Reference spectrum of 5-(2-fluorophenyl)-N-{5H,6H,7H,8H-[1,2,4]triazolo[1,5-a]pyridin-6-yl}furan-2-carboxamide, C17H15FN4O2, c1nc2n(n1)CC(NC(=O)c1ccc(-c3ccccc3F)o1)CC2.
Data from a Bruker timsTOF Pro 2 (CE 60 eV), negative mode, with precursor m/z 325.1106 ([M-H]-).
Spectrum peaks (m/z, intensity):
BEGIN PEAKS
peak 161.0363 7
peak 141.0335 33 (C10H5O-)
peak 135.0238 33 (C11H3-)
peak 120.0666 8
peak 120.0560 63 (C6H6N3-)
peak 119.0292 100
peak 113.0407 34
peak 99.0234 8
peak 95.0305 92 (C6H4F-)
peak 81.0340 61 (C5H5O-)
peak 75.0277 13
peak 75.0230 19 (C6H3-)
END PEAKS
Ion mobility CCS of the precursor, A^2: 181.2
